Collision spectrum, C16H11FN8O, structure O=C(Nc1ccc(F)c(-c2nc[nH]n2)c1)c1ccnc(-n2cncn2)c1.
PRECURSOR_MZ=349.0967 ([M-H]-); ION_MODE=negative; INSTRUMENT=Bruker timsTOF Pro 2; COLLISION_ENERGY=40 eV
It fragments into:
strong (>30%): 203.037
medium (5-30%): 68.026 145.052 160.031 183.031
weak (<5%): 156.020 175.031
Collision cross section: 182.0
